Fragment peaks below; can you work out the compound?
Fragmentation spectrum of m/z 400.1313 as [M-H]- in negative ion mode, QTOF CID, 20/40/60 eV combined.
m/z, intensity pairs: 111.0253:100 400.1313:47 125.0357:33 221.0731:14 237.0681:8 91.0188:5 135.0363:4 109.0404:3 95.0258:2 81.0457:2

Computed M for [M-H]-: 400.1313 + 1.0073 = 401.1386
141 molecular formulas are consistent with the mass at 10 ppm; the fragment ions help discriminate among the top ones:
C18H22F3N3O2S +0.2 ppm, 100%
C20H20FN3O5 -0.3 ppm, 100%
C16H25ClN5O3P +0.6 ppm, 100%
C10H18F3N9O5 +0.7 ppm, 100%
C16H19N9O2S +0.8 ppm, 100%
Explained-intensity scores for C20H20FN3O5 and C10H18F3N9O5 are indistinguishable; the molecular formula is C20H20FN3O5 (-0.3 ppm, RDBE 12).
Here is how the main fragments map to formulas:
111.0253 C6H4FO-, loss of C14H15N3O4
91.0188 C6H3O-, loss of C14H16FN3O4
Formula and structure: C20H20FN3O5; CCC(Oc1ccc(F)cc1)C(=O)Nc1nonc1-c1ccc(OC)c(OC)c1
